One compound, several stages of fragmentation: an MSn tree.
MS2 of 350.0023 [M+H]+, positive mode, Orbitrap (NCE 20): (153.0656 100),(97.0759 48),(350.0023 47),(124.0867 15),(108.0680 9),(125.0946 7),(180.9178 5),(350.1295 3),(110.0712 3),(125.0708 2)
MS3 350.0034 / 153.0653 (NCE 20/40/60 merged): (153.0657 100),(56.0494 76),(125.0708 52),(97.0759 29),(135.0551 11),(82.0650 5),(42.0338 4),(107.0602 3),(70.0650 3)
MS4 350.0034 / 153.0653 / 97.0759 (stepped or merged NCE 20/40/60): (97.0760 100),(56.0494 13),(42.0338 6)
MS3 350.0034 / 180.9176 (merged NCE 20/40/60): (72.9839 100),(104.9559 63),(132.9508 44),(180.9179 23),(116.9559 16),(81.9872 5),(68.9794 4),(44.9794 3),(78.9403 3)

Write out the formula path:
C11H13ClN3O4S2+, minus C4H4ClNO2S2 gives C7H9N2O2+, minus C2O2 gives C5H9N2+
C11H13ClN3O4S2+, minus C7H11N3O2 gives C4H2ClO2S2+
Formula	C11H12ClN3O4S2
Smiles	O=S(=O)(NC(C(=O)O)c1cnn(C)c1C)c1ccc(Cl)s1
